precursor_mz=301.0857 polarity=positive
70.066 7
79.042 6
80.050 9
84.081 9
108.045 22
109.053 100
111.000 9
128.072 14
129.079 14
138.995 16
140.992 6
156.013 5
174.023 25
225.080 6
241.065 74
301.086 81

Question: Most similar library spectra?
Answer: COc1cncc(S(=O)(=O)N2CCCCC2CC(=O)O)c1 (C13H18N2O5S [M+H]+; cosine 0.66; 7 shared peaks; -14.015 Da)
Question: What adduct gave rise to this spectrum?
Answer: [M+H]+
Question: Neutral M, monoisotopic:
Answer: 300.0780
Question: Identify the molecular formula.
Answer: C12H16N2O5S
Question: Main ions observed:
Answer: 241.065 C10H13N2O3S+; 174.023 C6H8NO3S+; 138.995 C5H3N2OS+; 109.053 C6H7NO+; 108.045 C6H6NO+
Question: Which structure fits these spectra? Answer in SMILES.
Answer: COc1cncc(S(=O)(=O)N(CCC(=O)O)C2CC2)c1
Question: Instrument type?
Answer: Bruker timsTOF Pro 2
Question: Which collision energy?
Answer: stepped 20/40/60 eV
Question: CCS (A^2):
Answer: 162.0
